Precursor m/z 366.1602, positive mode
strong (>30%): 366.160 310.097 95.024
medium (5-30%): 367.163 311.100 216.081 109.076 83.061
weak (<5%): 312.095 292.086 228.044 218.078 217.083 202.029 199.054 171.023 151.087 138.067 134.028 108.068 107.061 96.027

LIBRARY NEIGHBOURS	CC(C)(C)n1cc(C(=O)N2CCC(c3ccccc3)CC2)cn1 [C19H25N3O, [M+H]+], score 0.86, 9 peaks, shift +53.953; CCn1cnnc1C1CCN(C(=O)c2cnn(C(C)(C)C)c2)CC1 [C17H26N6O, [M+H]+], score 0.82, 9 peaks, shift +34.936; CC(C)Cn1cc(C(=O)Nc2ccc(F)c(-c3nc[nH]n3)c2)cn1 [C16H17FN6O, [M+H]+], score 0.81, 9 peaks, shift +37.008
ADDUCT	[M+H]+
CANDIDATE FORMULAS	C16H23N5O3S (+2.1 ppm), C14H28N3O4PS (-2.4 ppm), C21H20FN3O2 (-2.8 ppm), C12H23N5O8 (-4.8 ppm); 70 CHNOPSFCl formulas within 10 ppm
FORMULA	C16H23N5O3S
GROUPS	amide; sulfone; pyrazole
SMILES	c1(C2CS(=O)(=O)CCN2C(=O)c2cnn(C(C)(C)C)c2)cnn(C)c1
INSTRUMENT	Bruker timsTOF Pro 2
COLLISION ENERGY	20/40/60 eV combined
CCS	196.6
